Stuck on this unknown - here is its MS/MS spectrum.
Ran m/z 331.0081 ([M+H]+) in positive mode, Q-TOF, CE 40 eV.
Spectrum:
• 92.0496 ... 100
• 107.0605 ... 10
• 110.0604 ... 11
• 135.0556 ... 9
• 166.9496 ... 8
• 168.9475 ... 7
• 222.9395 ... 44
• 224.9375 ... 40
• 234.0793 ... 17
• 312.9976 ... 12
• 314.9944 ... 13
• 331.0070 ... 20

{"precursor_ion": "C15H12BrN2O2+", "formula": "C15H11BrN2O2", "rdbe": "11", "smiles": "O=C(NCc1cccnc1)c1cc2cc(Br)ccc2o1"}
